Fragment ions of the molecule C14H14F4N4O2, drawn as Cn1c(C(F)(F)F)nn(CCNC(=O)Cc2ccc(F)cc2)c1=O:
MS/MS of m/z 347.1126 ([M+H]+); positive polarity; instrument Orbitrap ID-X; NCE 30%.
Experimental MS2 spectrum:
tall:
194.054 [C6H7F3N3O+], 211.080 [C6H10F3N4O+]
medium:
109.045 [C7H6F+], 180.082 [C10H11FNO+]
